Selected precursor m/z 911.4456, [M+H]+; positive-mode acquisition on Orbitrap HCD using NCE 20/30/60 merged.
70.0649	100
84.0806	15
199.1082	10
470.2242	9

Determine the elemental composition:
C39H62N10O15
Note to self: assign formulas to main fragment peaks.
470.2242 C20H32N5O8+; 70.0649 C4H8N+
Structurally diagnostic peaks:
70.0649 = pyrrolinium (proline/pyrrolidine immonium)
What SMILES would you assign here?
CC(=O)NC(CCCCN)C(=O)N1CCCC1C(=O)NC(CO)C(=O)NC(CO)C(=O)N1CCCC1C(=O)N1CCCC1C(=O)NC(CCC(=O)O)C(=O)NC(CCC(N)=O)C(=O)O
